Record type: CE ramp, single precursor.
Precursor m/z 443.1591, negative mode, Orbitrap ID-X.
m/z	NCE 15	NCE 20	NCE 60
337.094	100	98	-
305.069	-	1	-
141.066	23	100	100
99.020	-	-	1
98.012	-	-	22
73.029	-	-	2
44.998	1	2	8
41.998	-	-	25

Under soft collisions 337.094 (C16H18ClN2O4-) leads; under hard collisions 141.066 (C6H9N2O2-) leads.
- Adduct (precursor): [M+HCOO]-
- What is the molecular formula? C19H27ClN2O5
- Chemical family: Peptidomimetics / Hybrid peptides
- Putative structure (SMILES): O=C(NC(C(=O)NC(CC(=O)OC)c1ccc(Cl)cc1)C(C)C)OC(C)C
- Compound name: (S,S)-Valifenalate
